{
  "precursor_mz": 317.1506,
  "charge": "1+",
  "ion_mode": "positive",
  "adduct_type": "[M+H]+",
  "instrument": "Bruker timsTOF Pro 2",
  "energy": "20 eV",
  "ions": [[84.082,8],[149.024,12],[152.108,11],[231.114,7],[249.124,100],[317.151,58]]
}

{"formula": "C17H20N2O4", "name": "4-[(1-cyclopropanecarbonylpiperidin-4-yl)carbamoyl]benzoic acid", "smiles": "O=C(O)c1ccc(C(=O)NC2CCN(C(=O)C3CC3)CC2)cc1"}
